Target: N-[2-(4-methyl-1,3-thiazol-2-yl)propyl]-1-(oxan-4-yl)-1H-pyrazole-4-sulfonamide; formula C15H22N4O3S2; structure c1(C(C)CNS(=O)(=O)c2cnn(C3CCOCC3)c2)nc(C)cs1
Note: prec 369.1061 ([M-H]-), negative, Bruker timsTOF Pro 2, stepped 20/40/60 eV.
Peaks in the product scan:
77.9653	7	NO2S-
111.0149	18	C5H5NS-
124.0221	4	C6H6NS-
126.0386	100	C6H8NS-
151.0877	12	C8H11N2O-
215.0482	2	C8H11N2O3S-
230.0606	97	C8H12N3O3S-
369.1064	77	C15H21N4O3S2-
Collision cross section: 192.9
